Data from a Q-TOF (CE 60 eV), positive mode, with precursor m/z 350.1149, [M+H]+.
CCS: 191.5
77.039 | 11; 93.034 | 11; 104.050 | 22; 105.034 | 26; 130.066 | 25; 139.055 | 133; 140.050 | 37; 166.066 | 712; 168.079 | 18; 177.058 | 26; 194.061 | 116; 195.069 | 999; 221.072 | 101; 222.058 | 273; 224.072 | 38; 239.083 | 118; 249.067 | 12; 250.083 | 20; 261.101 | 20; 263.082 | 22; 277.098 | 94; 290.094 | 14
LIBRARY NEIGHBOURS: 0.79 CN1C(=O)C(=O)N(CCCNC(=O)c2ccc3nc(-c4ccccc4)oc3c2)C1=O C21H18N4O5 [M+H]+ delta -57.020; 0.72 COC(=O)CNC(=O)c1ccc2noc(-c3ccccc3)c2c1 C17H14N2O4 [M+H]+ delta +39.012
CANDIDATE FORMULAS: C19H21ClFNS (+2.6 ppm), C19H15N3O4 (+3.9 ppm), C24H15NO2 (-7.6 ppm), C12H12FN9O3 (+8.3 ppm); 88 CHNOPSFCl formulas within 10 ppm
FORMULA: C19H15N3O4
FRAGMENTS: 239.083 C14H11N2O2+, 222.058 C14H8NO2+, 195.069 C13H9NO+, 194.061 C13H8NO+, 166.066 C12H8N+
GROUPS: amide, imide, benzene ring
SMILES: O=C1CCC(NC(=O)c2ccc3nc(-c4ccccc4)oc3c2)C(=O)N1
